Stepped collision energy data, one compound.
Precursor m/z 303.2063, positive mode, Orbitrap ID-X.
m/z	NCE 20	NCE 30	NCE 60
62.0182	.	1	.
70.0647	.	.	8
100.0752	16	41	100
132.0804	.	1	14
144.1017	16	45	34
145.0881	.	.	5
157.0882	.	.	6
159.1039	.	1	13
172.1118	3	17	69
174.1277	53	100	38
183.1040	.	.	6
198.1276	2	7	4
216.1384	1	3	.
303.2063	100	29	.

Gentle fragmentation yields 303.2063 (C18H27N2O2+) as the main ion, while stronger fragmentation makes 100.0752 (C5H10NO+) the main ion.
1. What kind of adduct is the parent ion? [M+H]+
2. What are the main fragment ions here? 174.1277 C12H16N+, 172.1118 C12H14N+, 159.1039 C11H13N+, 144.1017 C7H14NO2+, 100.0752 C5H10NO+
3. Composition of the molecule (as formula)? C18H26N2O2
4. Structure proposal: c1(C)c(C)c2cc(C)ccc2n1CC(O)CN1CCOCC1
